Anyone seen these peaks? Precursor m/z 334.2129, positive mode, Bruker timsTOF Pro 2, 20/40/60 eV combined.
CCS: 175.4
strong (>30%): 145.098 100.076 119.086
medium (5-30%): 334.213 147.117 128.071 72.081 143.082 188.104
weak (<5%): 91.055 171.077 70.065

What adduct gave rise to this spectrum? [M+H]+
Which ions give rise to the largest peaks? 145.098 C6H13N2O2+, 119.086 C9H11+, 100.076 C5H10NO+
Ion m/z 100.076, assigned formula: C5H10NO+
What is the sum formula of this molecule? C18H27N3O3
Determine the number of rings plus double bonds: 7
What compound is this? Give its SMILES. Cc1cc(C)cc(CC(C)NC(=O)N2CC(C)OC(C(N)=O)C2)c1
Which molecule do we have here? (6R)-N4-[1-(3,5-dimethylphenyl)propan-2-yl]-6-methylmorpholine-2,4-dicarboxamide
